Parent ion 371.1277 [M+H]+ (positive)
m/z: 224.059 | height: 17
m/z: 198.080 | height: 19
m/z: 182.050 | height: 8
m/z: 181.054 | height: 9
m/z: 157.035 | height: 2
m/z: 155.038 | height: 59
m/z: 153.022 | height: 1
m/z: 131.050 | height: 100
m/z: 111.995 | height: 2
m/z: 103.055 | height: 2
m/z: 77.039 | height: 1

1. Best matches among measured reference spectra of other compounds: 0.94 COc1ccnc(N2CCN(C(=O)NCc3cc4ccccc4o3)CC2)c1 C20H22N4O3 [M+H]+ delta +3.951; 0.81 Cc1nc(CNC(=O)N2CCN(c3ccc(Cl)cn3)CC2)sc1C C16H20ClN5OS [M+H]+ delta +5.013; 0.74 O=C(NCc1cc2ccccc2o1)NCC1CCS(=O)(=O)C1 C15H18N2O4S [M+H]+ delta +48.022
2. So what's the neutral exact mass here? 370.1197
3. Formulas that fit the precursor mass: C9H19F5N6O2S (-1.7 ppm), C19H19ClN4O2 (+2.1 ppm), C9H22F3N4O6P (-6.7 ppm); 120 CHNOPSFCl formulas within 10 ppm
4. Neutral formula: C19H19ClN4O2
5. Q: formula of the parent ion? C19H20ClN4O2+
6. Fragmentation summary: 198.080 C9H13ClN3+; 155.038 C7H8ClN2+; 131.050 C9H7O+
7. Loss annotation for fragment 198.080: C10H7NO2
8. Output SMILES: O=C(NCc1cc2ccccc2o1)N1CCN(c2ccc(Cl)cn2)CC1
9. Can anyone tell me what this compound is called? N-[(1-benzofuran-2-yl)methyl]-4-(5-chloropyridin-2-yl)piperazine-1-carboxamide
10. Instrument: Bruker timsTOF Pro 2
11. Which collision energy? 40 eV
12. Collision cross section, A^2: 172.6
